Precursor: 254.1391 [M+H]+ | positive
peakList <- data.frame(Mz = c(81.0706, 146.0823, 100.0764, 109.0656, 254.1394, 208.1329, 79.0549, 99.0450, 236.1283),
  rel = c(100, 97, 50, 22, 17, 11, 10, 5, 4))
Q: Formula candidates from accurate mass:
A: C13H19NO4 (+1.6 ppm), C14H15N5 (-3.6 ppm), C7H20N5O3P (+5.7 ppm), C11H24FNS2 (-6.3 ppm); 9 CHNOPSFCl formulas within 10 ppm
Q: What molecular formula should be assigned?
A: C13H19NO4
Q: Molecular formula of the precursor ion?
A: C13H20NO4+
Q: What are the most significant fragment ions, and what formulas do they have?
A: 208.1329 C12H18NO2+; 146.0823 C6H12NO3+; 109.0656 C7H9O+; 100.0764 C5H10NO+; 81.0706 C6H9+
Q: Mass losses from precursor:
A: CH2O2 (formic acid (or H2O + CO)) to 208.1329
Q: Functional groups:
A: carboxylic acid; amide
Q: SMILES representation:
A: O=C(NC1(C(=O)O)CCOCC1)C1CC=CCC1
Q: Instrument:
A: Bruker timsTOF Pro 2
Q: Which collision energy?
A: 20 eV
Q: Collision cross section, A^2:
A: 154.0
